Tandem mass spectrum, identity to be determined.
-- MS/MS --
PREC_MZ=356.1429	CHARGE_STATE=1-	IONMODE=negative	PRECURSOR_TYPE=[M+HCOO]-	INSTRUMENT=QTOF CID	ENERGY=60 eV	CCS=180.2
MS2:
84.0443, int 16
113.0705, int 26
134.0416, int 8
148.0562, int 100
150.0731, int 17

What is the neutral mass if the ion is [M+HCOO]-? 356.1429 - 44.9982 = 311.1447 Da.
My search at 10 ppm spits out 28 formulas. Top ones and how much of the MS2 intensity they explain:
C15H19F2N3O2 +0.5 ppm, 100%
C10H25N5O2S2 -0.9 ppm, 100%
C18H21N3S -3.0 ppm, 100%
C11H15F2N9 +9.2 ppm, 100%
Fragment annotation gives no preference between C15H19F2N3O2 and C18H21N3S; C15H19F2N3O2 is the formula (+0.5 ppm, RDBE 7).
Interpreting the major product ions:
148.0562 C9H7FN-, loss of C7H13FN2O4
134.0416 C8H5FN-, loss of C8H15FN2O4
113.0705 C5H9N2O-, loss of C11H11F2NO3
84.0443 C4H6NO-, loss of C12H14F2N2O3
The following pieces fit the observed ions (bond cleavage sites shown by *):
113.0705 *N1CC(NC(C)=O)C1
Candidate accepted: CC(=O)NC1CN(C(=O)NCC(C)c2ccc(F)cc2F)C1, C15H19F2N3O2.
